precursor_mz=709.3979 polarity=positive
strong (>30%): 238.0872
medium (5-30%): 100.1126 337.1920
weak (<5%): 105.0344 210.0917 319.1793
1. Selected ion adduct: [2M+H]+
2. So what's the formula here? C21H26N2O3
3. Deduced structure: CCN(CC(C)(C)O)C(=O)c1ccc(C)c(NC(=O)c2ccccc2)c1
4. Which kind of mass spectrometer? Bruker timsTOF Pro 2
5. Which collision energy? 60 eV
6. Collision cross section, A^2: 265.4
